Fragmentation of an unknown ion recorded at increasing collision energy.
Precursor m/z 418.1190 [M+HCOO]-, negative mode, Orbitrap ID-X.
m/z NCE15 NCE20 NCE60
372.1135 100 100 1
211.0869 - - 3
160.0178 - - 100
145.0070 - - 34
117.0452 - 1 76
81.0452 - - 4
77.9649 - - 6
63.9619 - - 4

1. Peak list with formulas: 372.1135 C17H18N5O3S-; 145.0070 C4H5N2O2S-; 117.0452 C7H5N2-
2. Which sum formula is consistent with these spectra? C17H19N5O3S
3. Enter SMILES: Cn1cnc(S(=O)(=O)N2CCC(C(=O)Nc3cccc(C#N)c3)CC2)c1
